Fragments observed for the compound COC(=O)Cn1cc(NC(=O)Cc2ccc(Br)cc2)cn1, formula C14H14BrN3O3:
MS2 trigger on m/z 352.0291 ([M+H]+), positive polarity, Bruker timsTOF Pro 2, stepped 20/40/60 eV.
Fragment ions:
- 89.0396:0.03 "C7H5+"
- 90.0477:0.06 "C7H6+"
- 96.0566:0.07 "C4H6N3+"
- 168.9657:1.00 "C7H6Br+"
- 234.9872:0.02
- 262.9824:0.07 "C11H8BrN2O+"
- 263.9895:0.05
- 264.9975:0.02
- 292.0083:0.66 "C12H11BrN3O+"
- 352.0299:1.00 "C14H15BrN3O3+"
